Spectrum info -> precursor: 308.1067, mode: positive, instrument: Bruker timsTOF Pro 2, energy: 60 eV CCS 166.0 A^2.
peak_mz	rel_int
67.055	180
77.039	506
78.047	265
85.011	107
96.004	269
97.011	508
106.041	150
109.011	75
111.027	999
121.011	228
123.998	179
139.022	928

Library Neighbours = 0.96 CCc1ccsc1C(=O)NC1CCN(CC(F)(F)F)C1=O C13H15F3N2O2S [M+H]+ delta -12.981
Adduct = [M+H]+
Formula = C14H17N3O3S
Fragments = 139.022 C7H7OS+; 121.011 C7H5S+; 111.027 C6H7S+; 106.041 C5H4N3+; 97.011 C5H5S+; 96.004 C5H4S+; 85.011 C4H5S+; 67.055 C5H7+
Groups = amide; thiophene
Name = 3-ethyl-N-[4-(1,2,4-oxadiazol-3-yl)oxan-4-yl]thiophene-2-carboxamide
Smiles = N(C(=O)c1sccc1CC)C1(c2ncon2)CCOCC1
